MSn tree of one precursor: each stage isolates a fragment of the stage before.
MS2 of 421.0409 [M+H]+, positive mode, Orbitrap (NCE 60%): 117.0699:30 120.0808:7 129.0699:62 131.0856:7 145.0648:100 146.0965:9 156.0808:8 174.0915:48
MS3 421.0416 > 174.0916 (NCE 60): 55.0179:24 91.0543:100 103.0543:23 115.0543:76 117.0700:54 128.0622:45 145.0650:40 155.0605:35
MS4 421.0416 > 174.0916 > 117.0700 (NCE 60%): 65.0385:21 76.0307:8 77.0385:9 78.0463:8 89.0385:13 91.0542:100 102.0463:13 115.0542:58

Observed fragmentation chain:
C18H18IN2O2+ -(C7H6INO)-> C11H12NO+ -(C2H3NO)-> C9H9+
1. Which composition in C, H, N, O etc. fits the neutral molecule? C18H17IN2O2
2. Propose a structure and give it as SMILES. O=C(CN1CC(c2ccccc2)CC1=O)Nc1ccccc1I
